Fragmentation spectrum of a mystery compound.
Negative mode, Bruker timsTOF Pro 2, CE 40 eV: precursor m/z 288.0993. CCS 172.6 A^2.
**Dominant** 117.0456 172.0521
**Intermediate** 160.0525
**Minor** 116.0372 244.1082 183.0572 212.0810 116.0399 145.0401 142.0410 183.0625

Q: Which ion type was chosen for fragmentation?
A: [M-H]-
Q: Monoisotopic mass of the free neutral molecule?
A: 289.1063
Q: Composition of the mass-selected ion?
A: C14H14N3O4-
Q: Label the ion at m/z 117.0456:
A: C7H5N2-
Q: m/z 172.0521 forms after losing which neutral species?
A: C5H8O3
Q: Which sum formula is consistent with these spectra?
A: C14H15N3O4
Q: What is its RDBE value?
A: 9
Q: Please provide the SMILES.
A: COC1(C(=O)O)CCN(C(=O)c2ccc3[nH]ncc3c2)C1
